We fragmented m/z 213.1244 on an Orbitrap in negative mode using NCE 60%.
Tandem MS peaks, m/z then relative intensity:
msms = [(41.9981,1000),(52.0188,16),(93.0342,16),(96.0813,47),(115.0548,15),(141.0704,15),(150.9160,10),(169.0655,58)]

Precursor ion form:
[M-H]-
Monoisotopic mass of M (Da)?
214.1317
Candidate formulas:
C10H18N2O3 (-0.3 ppm)
Neutral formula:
C10H18N2O3
What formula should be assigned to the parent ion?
C10H17N2O3-
Determine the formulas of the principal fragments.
96.0813 C6H10N-, 41.9981 CNO-
Which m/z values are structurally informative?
41.9981 = cyanate
npclassifier:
Alkaloids; Histidine alkaloids; Imidazole alkaloids
Top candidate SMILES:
OC(=O)CCCCCC1NC(=O)NC1C
What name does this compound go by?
d-Desthiobiotin
What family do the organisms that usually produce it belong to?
Enterobacteriaceae
